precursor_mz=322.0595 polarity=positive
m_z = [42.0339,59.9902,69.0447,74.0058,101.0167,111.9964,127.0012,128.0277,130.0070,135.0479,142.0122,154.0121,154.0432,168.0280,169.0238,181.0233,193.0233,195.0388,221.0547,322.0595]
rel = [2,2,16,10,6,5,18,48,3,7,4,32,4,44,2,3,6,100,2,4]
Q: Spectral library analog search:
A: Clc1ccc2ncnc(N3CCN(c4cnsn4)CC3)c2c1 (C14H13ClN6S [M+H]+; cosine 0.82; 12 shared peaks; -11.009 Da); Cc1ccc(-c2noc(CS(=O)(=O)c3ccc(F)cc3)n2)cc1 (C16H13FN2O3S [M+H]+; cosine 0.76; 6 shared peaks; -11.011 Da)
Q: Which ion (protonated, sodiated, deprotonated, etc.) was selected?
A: [M+H]+
Q: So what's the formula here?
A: C13H12FN5S2
Q: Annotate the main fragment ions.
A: 195.0388 C9H8FN2S+; 154.0121 C7H5FNS+; 128.0277 C4H6N3S+
Q: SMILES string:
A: Fc1ccc2nc(N3CCN(c4cnsn4)CC3)sc2c1
Q: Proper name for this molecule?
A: 6-fluoro-2-[4-(1,2,5-thiadiazol-3-yl)piperazin-1-yl]-1,3-benzothiazole
Q: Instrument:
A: Orbitrap ID-X
Q: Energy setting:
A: 60% (normalized)
